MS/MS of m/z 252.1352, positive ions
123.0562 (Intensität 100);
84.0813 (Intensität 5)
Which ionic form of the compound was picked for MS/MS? [M+H]+. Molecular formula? C12H17N3O3. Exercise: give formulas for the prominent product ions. 123.0562 C6H7N2O+; 84.0813 C5H10N+. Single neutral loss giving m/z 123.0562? C6H11NO2. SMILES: Cc1cc(C(=O)N(C2CC2)C(C)C(=O)O)nn1C. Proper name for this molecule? 2-[N-cyclopropyl-1-(1,5-dimethyl-1H-pyrazol-3-yl)formamido]propanoic acid. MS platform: Bruker timsTOF Pro 2. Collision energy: 20/40/60 eV combined.
